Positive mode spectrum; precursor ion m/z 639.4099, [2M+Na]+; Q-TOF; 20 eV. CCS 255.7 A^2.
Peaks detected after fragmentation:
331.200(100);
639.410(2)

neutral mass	308.2100
formula	C17H28N2O3
precursor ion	C34H56N4NaO6+
rdbe	5
